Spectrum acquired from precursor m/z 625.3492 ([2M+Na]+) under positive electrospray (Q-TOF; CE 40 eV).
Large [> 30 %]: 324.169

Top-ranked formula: C17H23N3O2
Assign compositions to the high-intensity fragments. 324.169 C17H23N3NaO2+
